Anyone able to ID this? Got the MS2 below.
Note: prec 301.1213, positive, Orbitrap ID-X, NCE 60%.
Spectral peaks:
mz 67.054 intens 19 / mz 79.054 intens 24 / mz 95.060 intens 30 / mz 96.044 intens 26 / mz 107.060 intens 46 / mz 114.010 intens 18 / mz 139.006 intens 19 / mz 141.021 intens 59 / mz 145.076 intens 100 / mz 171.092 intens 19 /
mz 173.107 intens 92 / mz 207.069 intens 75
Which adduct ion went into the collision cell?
[M+H]+
Q: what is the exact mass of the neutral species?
300.1142
What's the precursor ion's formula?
C16H18ClN4+
Assigned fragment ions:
207.069 C11H12ClN2+; 173.107 C11H13N2+; 145.076 C9H9N2+; 141.021 C6H6ClN2+; 107.060 C6H7N2+
State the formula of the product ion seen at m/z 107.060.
C6H7N2+
The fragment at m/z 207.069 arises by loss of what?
C5H6N2
Determine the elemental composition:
C16H17ClN4
Calc. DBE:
10
Present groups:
pyridine; pyrrolidine; aryl chloride
Title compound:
3-chloro-4-[5-(pyridin-2-yl)-octahydropyrrolo[3,4-b]pyrrol-1-yl]pyridine
Connectivity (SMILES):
Clc1cnccc1N1CCC2CN(c3ccccn3)CC21
